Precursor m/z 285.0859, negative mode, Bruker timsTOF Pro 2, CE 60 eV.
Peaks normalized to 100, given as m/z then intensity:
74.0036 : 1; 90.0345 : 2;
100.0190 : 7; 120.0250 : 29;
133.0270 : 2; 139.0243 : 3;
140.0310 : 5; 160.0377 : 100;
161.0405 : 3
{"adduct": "[M-H]-", "precursor_ion": "C13H12F3N2O2-", "fragments": "160.0377 C7H5F3N-; 140.0310 C7H4F2N-; 139.0243 C7H3F2N-; 120.0250 C7H3FN-; 100.0190 C7H2N-", "formula": "C13H13F3N2O2", "rdbe": "7", "smiles": "CNC(=O)C1(C(=O)Nc2cccc(C(F)(F)F)c2)CC1"}
